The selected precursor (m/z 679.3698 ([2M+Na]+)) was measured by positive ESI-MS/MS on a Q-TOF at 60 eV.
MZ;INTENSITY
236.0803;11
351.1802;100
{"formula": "C18H24N4O2", "fragments": "351.1802 C18H24N4NaO2+, 236.0803 C12H11N3NaO+", "groups": "urea; benzene ring; morpholine; pyrazole", "smiles": "CC1CN(C(=O)NCCc2ccn(-c3ccccc3)n2)CC(C)O1"}
